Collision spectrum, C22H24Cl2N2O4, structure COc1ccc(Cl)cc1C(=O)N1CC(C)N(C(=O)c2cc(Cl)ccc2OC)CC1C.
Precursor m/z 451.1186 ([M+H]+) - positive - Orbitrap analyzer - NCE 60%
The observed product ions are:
(95.049,38) "C6H7O+";(113.015,43) "C6H6Cl+";(125.987,67);(129.010,43) "C6H6ClO+";(139.006,78);(169.005,999) "C8H6ClO2+";(171.992,38).
